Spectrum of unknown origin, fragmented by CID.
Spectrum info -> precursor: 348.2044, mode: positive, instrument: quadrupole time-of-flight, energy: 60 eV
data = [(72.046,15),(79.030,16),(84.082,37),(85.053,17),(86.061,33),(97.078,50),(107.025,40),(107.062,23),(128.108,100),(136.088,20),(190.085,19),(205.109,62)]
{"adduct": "[M+H]+", "formula": "C17H25N5O3", "smiles": "Cc1nc(C#N)c(N2CCN(C(=O)CN3CCOCC3(C)C)CC2)o1"}
